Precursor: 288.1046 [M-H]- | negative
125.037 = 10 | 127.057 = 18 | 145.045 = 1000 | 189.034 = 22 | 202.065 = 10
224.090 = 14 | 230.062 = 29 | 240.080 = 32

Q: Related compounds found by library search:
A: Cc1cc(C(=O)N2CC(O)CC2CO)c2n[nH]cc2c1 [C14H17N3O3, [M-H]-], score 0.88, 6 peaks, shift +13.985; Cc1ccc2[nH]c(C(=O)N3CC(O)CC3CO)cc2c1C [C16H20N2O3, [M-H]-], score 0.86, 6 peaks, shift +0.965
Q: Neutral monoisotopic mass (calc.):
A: 289.1114
Q: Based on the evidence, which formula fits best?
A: C16H16FNO3
Q: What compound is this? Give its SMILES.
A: O=C(c1ccc(F)c2ccccc12)N1CC(O)CC1CO
Q: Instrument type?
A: Bruker timsTOF Pro 2
Q: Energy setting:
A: 40 eV
Q: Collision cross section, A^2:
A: 166.4
